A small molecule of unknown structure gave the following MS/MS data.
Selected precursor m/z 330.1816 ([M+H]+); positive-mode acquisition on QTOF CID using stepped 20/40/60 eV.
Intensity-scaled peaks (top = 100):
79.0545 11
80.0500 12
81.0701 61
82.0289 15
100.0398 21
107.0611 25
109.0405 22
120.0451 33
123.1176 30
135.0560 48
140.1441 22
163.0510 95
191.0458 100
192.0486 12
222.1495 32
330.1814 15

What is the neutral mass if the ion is [M+H]+? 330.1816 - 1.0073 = 329.1743 Da.
Even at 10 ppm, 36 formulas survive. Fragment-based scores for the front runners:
C18H23N3O3 +1.2 ppm, 98%
C13H24ClN7O +3.8 ppm, 94%
C12H24N7O2P +4.3 ppm, 98%
Parsimony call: C18H23N3O3 (+1.2 ppm, RDBE 9) beats C12H24N7O2P, which covers the fragments equally but needs more heteroatom kinds.
Explaining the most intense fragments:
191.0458 C9H7N2O3+, loss of C9H17N
163.0510 C8H7N2O2+, loss of C10H17NO
140.1441 C9H18N+, loss of C9H6N2O3
135.0560 C7H7N2O+, loss of C11H17NO2
123.1176 C9H15+, loss of C9H9N3O3
107.0611 C6H7N2+, loss of C12H17NO3
81.0701 C6H9+, loss of C12H15N3O3
Pieces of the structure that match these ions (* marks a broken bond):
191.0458 *C(=O)CCc1nc(-c2ccoc2)no1
163.0510 *CCc1nc(-c2ccoc2)no1
140.1441 *NC1CC1C1CCCCC1
123.1176 *C1CC1C1CCCCC1
The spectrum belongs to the C18H23N3O3 compound O=C(CCc1nc(-c2ccoc2)no1)NC1CC1C1CCCCC1.
